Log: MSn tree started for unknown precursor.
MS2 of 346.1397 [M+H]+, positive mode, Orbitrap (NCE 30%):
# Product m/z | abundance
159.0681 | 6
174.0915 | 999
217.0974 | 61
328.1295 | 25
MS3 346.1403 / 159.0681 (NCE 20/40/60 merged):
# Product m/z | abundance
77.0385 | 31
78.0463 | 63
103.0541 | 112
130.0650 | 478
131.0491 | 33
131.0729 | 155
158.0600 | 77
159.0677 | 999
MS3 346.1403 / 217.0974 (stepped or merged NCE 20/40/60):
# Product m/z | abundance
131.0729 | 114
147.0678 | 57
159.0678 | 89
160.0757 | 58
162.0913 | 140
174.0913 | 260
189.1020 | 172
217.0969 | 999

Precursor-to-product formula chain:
C17H20N3O5+, minus C7H11N2O4 gives C10H9NO+
C17H20N3O5+, minus C5H7NO3 gives C12H13N2O2+
FORMULA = C17H19N3O5
NAME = (S)-3-(1-(2-(5-methoxy-1H-indol-3-yl)ethyl)-2,5-dioxoimidazolidin-4-yl)propanoic acid
SMILES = COc1ccc2[nH]cc(CCN3C(=O)NC(CCC(=O)O)C3=O)c2c1
